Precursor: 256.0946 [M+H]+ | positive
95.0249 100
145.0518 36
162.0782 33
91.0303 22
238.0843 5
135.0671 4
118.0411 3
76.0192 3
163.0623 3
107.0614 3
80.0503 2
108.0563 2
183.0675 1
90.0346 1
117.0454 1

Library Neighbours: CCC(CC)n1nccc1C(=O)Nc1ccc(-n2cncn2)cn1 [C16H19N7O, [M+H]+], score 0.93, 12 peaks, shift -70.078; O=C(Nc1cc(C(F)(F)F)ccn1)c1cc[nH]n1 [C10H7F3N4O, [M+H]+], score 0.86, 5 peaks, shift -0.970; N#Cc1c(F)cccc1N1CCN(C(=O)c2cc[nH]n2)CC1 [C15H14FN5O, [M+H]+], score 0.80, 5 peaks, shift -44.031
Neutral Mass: 255.0869
Candidate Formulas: C11H9N7O (+1.8 ppm), C10H14ClN5O (-5.3 ppm), C6H9F4N7 (+6.9 ppm); 24 CHNOPSFCl formulas within 10 ppm
Formula: C11H9N7O
Precursor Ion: C11H10N7O+
Smiles: O=C(Nc1ccc(-n2cncn2)cn1)c1cc[nH]n1
Instrument: Bruker timsTOF Pro 2
Collision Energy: 40 eV
Ccs: 155.8
